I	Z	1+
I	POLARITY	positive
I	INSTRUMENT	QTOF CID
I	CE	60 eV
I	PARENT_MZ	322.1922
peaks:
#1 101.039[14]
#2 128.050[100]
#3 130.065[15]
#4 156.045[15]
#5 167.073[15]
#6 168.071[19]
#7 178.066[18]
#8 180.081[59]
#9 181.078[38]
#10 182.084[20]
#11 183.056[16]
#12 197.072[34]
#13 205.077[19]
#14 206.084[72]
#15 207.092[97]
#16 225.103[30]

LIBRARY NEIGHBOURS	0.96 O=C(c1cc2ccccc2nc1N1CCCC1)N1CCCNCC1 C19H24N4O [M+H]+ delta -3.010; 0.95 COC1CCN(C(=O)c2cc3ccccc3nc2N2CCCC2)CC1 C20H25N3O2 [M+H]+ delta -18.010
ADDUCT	[M+H]+
NEUTRAL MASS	321.1841
FORMULA	C20H23N3O
FRAGMENTS	225.103 C14H13N2O+, 207.092 C14H11N2+, 206.084 C14H10N2+, 197.072 C12H9N2O+, 182.084 C12H10N2+, 181.078 C12H9N2+, 180.081 C13H10N+, 128.050 C9H6N+
GROUPS	amide; benzene ring; pyridine; piperidine; pyrrolidine
SMILES	O=C(c1cc2ccccc2nc1N1CCCC1)N1CC2CCC1C2
